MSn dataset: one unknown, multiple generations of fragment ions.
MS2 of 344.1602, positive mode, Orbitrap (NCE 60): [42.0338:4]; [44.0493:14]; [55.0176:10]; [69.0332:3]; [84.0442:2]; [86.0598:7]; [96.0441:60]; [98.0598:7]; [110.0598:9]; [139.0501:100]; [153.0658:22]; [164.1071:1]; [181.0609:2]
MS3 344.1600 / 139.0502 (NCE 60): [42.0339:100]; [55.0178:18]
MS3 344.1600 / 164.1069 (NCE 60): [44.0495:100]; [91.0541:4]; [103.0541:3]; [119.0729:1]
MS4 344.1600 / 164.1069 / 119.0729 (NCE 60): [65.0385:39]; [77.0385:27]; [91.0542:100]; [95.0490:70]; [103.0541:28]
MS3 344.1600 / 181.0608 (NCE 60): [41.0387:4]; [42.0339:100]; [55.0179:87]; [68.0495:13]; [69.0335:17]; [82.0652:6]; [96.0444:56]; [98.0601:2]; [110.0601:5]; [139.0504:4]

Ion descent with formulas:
C18H22N3O4+, minus C12H15NO2 gives C6H7N2O2+
C18H22N3O4+, minus C8H8N2O3 gives C10H14NO+, minus C2H5O gives C8H9N+
C18H22N3O4+, minus C10H13NO gives C8H9N2O3+
ADDUCT	[M+H]+
FORMULA	C18H21N3O4
SMILES	Cc1[nH]c(=O)[nH]c(=O)c1CCC(=O)N1CCOCC1c1ccccc1
NAME	6-methyl-5-[3-oxo-3-(3-phenylmorpholin-4-yl)propyl]-1,2,3,4-tetrahydropyrimidine-2,4-dione
